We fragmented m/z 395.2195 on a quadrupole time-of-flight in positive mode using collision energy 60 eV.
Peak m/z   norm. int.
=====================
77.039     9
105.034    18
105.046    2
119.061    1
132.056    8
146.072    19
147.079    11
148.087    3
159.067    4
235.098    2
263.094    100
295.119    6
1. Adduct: [M+H]+
2. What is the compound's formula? C21H26N6O2
3. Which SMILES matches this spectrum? COc1ccc(CN2CCN(C)CC2)cc1NC(=O)c1ccnc2c1ncn2C
